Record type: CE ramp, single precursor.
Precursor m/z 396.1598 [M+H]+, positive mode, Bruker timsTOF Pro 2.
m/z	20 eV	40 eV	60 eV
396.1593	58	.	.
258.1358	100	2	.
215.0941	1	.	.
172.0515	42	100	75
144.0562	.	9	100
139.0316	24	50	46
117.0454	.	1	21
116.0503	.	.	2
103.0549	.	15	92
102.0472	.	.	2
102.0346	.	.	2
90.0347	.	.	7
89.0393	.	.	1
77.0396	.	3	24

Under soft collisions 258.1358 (C13H16N5O+) leads; under hard collisions 144.0562 (C8H6N3+) leads.
Annotate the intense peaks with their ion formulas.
258.1358 C13H16N5O+; 144.0562 C8H6N3+; 139.0316 C8H8Cl+; 103.0549 C8H7+; 77.0396 C6H5+
Candidate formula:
C21H22ClN5O
What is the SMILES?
CC(c1ccccc1Cl)N1CCN(C(=O)c2ccc(-c3ncn[nH]3)cc2)CC1
What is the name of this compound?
1-[1-(2-chlorophenyl)ethyl]-4-[4-(1H-1,2,4-triazol-5-yl)benzoyl]piperazine
